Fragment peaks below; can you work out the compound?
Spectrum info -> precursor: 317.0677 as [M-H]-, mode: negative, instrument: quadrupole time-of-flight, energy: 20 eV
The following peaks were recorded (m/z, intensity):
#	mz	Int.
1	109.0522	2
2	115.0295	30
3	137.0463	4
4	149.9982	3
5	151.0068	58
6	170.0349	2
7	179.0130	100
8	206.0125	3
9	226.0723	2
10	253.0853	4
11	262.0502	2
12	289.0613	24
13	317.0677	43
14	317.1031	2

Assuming [M-H]-, subtracting the adduct gives 317.0677 + 1.0073 = 318.0750 Da for the neutral.
formula_candidates=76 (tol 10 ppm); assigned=C12H11ClN8O; error=+1.7 ppm; rdbe=11
Interpretation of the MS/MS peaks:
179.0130 C7H4ClN4-, loss of C5H6N4O
137.0463 C5H5N4O-, loss of C7H5ClN4
Everything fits n1ncn(-c2ccc(C(=O)NCc3nncn3C)c(Cl)c2)n1, a C12H11ClN8O molecule.
